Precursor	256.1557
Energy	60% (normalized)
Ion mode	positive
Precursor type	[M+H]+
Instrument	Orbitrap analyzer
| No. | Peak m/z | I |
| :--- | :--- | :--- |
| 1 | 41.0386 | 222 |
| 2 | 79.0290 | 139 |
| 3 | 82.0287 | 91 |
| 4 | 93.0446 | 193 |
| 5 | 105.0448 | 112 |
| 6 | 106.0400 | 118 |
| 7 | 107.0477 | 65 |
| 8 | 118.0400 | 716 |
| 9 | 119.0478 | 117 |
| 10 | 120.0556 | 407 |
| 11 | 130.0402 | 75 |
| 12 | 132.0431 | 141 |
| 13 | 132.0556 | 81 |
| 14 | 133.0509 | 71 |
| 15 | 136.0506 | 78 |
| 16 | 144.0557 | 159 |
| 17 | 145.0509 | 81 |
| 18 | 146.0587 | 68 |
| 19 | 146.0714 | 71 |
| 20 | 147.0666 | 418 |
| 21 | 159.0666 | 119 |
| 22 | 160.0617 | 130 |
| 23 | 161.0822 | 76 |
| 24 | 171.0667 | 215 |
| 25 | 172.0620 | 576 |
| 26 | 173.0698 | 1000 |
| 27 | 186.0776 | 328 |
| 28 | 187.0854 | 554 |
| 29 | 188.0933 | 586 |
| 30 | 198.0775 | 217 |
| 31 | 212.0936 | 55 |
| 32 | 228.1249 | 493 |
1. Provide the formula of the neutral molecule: C14H17N5
2. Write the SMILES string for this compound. Cc1nn(C)c2nc(NCC3CCC3)c(C#N)cc12
